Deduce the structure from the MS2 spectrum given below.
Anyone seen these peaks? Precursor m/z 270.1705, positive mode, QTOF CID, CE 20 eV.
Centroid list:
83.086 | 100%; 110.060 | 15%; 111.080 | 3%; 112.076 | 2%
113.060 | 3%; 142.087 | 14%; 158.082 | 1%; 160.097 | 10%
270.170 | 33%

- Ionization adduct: [M+H]+
- Which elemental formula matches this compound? C14H23NO4
- SMILES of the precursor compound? COCC1(C(=O)O)CCN(C(=O)C2(C)CCCC2)C1
- Molecule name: 3-(methoxymethyl)-1-(1-methylcyclopentanecarbonyl)pyrrolidine-3-carboxylic acid
